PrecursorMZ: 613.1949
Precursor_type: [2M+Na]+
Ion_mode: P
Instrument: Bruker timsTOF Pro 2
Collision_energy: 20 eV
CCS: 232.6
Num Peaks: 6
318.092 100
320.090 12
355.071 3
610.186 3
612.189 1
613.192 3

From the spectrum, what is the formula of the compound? C10H21N3O3S2.
